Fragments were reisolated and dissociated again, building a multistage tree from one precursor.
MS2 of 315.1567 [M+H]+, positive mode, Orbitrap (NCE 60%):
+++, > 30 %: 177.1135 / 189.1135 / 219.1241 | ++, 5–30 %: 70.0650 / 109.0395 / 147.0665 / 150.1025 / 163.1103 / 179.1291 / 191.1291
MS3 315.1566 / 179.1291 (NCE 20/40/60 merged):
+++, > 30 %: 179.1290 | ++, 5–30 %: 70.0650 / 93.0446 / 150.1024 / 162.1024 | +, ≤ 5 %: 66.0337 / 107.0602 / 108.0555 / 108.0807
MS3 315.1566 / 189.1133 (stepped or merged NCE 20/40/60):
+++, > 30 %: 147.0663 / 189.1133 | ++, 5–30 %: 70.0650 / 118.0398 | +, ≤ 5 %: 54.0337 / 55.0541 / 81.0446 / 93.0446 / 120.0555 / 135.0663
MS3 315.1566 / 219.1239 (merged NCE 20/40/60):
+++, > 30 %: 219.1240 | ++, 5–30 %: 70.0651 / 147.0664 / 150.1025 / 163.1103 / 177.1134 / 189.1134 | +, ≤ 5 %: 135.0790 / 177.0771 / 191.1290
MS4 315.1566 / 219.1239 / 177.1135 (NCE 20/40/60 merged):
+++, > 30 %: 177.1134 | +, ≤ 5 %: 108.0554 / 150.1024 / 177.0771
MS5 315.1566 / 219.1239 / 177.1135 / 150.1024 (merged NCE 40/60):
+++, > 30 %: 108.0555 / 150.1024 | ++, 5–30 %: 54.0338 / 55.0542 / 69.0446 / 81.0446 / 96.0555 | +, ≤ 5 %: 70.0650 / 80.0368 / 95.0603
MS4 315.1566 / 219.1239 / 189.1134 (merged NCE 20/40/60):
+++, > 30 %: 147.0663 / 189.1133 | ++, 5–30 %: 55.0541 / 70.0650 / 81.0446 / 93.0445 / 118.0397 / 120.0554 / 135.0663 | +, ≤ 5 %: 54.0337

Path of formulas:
C15H19N6O2+, minus C6H4N2O2 gives C9H15N4+
C15H19N6O2+, minus C5H6N2O2 gives C10H13N4+
C15H19N6O2+, minus C4H4N2O gives C11H15N4O+, minus C2H2O gives C9H13N4+, minus CHN gives C8H12N3+
C15H19N6O2+, minus C4H4N2O gives C11H15N4O+, minus CH2O gives C10H13N4+
{"formula": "C15H18N6O2", "smiles": "n1cccnc1OCC(=O)NCc1nccc(N2CCCC2)n1"}
